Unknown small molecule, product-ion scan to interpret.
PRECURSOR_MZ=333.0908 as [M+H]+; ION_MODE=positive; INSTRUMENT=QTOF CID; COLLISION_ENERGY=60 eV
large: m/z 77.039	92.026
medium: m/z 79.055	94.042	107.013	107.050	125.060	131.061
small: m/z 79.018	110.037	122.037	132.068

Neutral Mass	332.0831
Precursor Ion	C16H17N2O4S+
Fragments	94.042 C6H6O+, 92.026 C6H4O+, 77.039 C6H5+
Diagnostic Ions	77.039 = phenyl
Formula	C16H16N2O4S
Rdbe	10
Groups	methoxy, benzene ring, imidazole
Smiles	COc1ccc(OC)c(S(=O)(=O)n2c(C)nc3ccccc32)c1
